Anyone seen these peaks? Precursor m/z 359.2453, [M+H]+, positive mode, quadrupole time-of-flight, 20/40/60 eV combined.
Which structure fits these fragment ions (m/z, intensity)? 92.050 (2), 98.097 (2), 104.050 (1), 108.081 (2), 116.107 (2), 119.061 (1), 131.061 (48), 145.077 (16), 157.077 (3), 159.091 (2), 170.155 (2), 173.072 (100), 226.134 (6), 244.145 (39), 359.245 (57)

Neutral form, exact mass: 358.2369
Which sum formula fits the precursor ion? C20H31N4O2+
Fragment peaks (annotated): 244.145 C14H18N3O+; 226.134 C14H16N3+; 173.072 C10H9N2O+; 145.077 C9H9N2+; 131.061 C8H7N2+
Formula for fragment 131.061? C8H7N2+
Precursor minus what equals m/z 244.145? C6H13NO
Molecular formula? C20H30N4O2
RDBE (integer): 8
Annotated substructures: amide, tertiary amine, benzene ring, morpholine, imidazole
SMILES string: CC1CN(C(C)(C)CNC(=O)CCc2nc3ccccc3[nH]2)CC(C)O1
